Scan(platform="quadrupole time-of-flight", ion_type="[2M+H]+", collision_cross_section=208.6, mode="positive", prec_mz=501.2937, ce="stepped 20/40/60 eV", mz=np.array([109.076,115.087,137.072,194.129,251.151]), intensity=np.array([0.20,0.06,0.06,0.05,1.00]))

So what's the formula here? C12H18N4O2. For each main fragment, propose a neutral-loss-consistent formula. 251.151 C12H19N4O2+, 194.129 C10H16N3O+, 137.072 C7H9N2O+, 115.087 C5H11N2O+, 109.076 C6H9N2+. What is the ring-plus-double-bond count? 6. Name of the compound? 4-[2-(3,5-dimethyl-1H-pyrazol-4-yl)acetyl]-1-methylpiperazin-2-one. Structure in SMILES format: Cc1n[nH]c(C)c1CC(=O)N1CCN(C)C(=O)C1.
